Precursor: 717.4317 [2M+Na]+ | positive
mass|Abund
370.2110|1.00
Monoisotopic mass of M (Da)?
347.2209
What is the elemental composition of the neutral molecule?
C19H29N3O3
Which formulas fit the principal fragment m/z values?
370.2110 C19H29N3NaO3+
Instrument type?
Bruker timsTOF Pro 2
Which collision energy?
40 eV
Collision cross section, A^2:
277.1
